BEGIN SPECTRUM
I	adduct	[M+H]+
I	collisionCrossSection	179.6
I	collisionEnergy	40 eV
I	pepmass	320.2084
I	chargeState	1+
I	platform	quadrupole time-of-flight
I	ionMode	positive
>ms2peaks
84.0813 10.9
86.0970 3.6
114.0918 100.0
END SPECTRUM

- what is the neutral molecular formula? C16H25N5O2
- Interpreted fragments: 114.0918 C6H12NO+; 86.0970 C5H12N+; 84.0813 C5H10N+
- What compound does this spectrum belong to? 4-ethyl-3-[4-(3-methylpyrazin-2-yl)piperazine-1-carbonyl]morpholine
- Annotation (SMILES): CCN1CCOCC1C(=O)N1CCN(c2nccnc2C)CC1
